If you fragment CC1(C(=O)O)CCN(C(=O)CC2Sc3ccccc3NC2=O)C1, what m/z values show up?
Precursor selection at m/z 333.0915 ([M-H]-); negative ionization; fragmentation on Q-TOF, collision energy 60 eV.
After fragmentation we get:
strong	124.0229 [C6H6NS-] 128.0719 [C6H10NO2-] 134.0071 [C7H4NS-]
medium	123.0147 [C6H5NS-] 150.0019 [C7H4NOS-]
weak	90.0352 [C6H4N-]
